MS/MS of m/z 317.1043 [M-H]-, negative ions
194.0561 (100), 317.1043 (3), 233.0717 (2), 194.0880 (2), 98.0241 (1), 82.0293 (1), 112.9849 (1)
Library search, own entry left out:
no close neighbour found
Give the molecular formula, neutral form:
C15H15FN4O3
Rings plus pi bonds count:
10
Annotated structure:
Cc1noc(CNC(=O)C2CC(=O)N(c3ccc(F)cc3)C2)n1
Instrument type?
Orbitrap ID-X
Which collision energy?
NCE 15%
